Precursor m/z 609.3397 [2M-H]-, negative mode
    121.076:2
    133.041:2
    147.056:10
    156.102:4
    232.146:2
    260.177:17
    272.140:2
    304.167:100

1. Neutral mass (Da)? 305.1739
2. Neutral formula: C16H23N3O3
3. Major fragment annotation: 304.167 C16H22N3O3-; 260.177 C15H22N3O-; 156.102 C8H14NO2-; 147.056 C8H7N2O-
4. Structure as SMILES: Cn1cncc1C1CC1C(=O)N1CCCC(CCC(=O)O)C1
5. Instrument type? Bruker timsTOF Pro 2
6. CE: 60 eV
7. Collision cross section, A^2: 237.1
